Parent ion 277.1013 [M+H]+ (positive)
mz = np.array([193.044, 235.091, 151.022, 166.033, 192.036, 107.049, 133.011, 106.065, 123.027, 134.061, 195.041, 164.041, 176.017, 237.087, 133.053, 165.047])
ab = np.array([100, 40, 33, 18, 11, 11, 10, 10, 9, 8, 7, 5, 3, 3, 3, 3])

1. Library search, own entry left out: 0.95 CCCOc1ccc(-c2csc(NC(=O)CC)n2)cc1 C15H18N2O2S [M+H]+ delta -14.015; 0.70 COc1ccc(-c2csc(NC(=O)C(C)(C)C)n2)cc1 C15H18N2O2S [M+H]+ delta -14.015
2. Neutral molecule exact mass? 276.0932
3. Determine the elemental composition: C14H16N2O2S
4. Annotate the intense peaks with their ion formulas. 235.091 C12H15N2OS+; 193.044 C9H9N2OS+; 192.036 C9H8N2OS+; 176.017 C9H6NOS+; 164.041 C8H8N2S+; 107.049 C7H7O+
5. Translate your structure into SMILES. n1c(-c2ccc(OCCC)cc2)csc1NC(C)=O
6. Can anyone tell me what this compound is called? N-[4-(4-propoxyphenyl)-1,3-thiazol-2-yl]acetamide
7. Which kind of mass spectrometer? Bruker timsTOF Pro 2
8. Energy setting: 40 eV
9. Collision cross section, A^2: 167.3
